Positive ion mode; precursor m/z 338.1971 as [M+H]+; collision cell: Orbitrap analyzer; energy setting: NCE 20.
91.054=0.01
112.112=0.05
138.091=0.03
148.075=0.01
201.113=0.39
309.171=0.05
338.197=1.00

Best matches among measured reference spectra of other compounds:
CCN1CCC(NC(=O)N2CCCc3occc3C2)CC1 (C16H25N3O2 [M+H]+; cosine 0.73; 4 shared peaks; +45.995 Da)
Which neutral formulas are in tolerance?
C19H31NS2 (+0.1 ppm), C11H24F5N5O (-0.8 ppm), C19H23N5O (-1.3 ppm); 11 CHNOPSFCl formulas within 5 ppm
Best-fit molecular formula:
C19H23N5O
Precursor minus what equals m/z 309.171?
CH3N
Annotation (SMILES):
O=C(C1CC12CCNCC2)N1CCn2c(nnc2-c2ccccc2)C1
